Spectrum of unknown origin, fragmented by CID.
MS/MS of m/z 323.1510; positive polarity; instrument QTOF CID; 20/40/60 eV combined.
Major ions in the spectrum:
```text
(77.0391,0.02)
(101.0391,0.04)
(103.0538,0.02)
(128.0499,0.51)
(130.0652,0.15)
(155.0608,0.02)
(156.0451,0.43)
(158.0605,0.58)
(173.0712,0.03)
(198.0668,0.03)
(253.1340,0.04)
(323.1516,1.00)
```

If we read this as [M+H]+, the neutral should be 323.1510 - 1.0073 = 322.1437 Da.
Taking C18H18N4O2 from the 39 candidates at 10 ppm (+2.3 ppm error, RDBE 12).
Fragment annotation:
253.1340 C16H17N2O+, loss of C2H2N2O
158.0605 C10H8NO+, loss of C8H11N3O
156.0451 C10H6NO+, loss of C8H13N3O
130.0652 C9H8N+, loss of C9H11N3O2
128.0499 C9H6N+, loss of C9H13N3O2
Putative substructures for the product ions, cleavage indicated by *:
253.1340 *C1CCCCCN1C(=O)c1cccc2ncccc12
158.0605 *C(=O)c1cccc2ncccc12
156.0451 *C(=O)c1cccc2ncccc12
130.0652 *c1cccc2ncccc12
Solution: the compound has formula C18H18N4O2 and SMILES c1ccnc2cccc(C(=O)N3CCCCCC3c3ncon3)c12.
